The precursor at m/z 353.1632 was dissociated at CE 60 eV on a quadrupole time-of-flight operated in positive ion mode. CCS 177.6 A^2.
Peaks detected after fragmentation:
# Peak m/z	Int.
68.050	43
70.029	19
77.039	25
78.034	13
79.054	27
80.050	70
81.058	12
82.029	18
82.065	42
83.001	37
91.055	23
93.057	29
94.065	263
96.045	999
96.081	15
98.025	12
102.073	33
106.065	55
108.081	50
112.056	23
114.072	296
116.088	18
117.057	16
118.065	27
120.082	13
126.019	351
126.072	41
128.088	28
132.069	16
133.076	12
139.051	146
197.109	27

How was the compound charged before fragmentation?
[M+H]+
Determine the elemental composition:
C16H21FN4O4
Top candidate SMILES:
C(=O)(c1cc(OC)no1)N(C)CC1CC(F)CN1Cc1cc(C)no1
